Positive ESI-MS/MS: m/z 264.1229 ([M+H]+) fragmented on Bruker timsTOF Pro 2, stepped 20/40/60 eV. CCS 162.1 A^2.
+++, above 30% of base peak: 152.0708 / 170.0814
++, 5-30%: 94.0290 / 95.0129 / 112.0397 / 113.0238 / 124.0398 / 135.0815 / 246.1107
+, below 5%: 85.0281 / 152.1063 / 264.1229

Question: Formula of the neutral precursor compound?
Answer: C14H17NO4
Question: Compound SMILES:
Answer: CC(CNC(=O)C1CC1C(=O)O)Oc1ccccc1
Question: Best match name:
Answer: 2-[(2-phenoxypropyl)carbamoyl]cyclopropane-1-carboxylic acid
